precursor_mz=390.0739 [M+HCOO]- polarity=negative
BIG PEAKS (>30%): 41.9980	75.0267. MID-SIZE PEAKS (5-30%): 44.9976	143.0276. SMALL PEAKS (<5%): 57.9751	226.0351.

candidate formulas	C14H14F3N3O2S (-0.5 ppm), C20H7N7 (-1.7 ppm), C12H21Cl2NO6 (+3.2 ppm), C9H9F6N7O (-4.6 ppm), C14H12ClN7O2 (+4.6 ppm); 47 CHNOPSFCl formulas within 5 ppm
formula	C14H14F3N3O2S
diagnostic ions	41.9980 = cyanate
smiles	CCCSc1nnc(CNC(=O)c2cccc(C(F)(F)F)c2)o1
instrument	Orbitrap ID-X
collision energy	60% (normalized)
